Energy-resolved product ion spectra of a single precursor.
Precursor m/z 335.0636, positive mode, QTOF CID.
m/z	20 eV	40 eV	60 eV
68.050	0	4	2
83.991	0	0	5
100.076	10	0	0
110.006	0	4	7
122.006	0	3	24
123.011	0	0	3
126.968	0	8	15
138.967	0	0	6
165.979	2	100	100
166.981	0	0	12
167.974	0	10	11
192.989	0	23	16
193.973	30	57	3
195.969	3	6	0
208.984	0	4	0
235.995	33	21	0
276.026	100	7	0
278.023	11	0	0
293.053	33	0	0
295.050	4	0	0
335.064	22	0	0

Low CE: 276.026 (C12H10N3OS2+) most intense. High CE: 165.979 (C7H4NS2+) most intense.
{"adduct": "[M+H]+", "formula": "C14H14N4O2S2", "name": "N-(2-{5-[2-(thiophen-3-yl)-1,3-thiazol-5-yl]-1,2,4-oxadiazol-3-yl}propan-2-yl)acetamide", "smiles": "CC(=O)NC(C)(C)c1noc(-c2cnc(-c3ccsc3)s2)n1"}
